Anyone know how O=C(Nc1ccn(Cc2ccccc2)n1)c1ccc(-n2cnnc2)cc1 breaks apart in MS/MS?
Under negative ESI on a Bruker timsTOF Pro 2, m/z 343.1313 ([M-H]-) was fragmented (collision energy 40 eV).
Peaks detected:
strong (>30%): 108.021 [C4H2N3O-] 144.057 [C8H6N3-] 251.069 [C12H7N6O-]
medium (5-30%): 68.026 [C2H2N3-] 198.066 [C11H8N3O-] 208.062
weak (<5%): 252.081
Collision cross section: 196.6
